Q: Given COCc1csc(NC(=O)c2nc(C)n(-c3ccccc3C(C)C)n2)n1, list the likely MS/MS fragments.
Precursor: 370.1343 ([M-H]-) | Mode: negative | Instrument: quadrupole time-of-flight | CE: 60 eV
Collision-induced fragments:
intense:
184.0883 [C11H10N3-]; 200.1199 [C12H14N3-]
moderate:
156.0571 [C9H6N3-]; 159.0932; 169.0636; 170.0728 [C10H8N3-]
faint:
65.0146 [C3HN2-]; 143.0745; 158.0983
